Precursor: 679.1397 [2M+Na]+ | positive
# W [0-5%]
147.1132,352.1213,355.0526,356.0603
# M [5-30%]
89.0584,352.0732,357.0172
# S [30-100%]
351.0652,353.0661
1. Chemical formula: C13H17ClN4O2S
2. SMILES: Cc1nnc(C(NS(=O)(=O)c2ccc(Cl)cc2)C(C)C)[nH]1
3. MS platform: Bruker timsTOF Pro 2
4. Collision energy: 40 eV
5. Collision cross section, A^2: 258.6
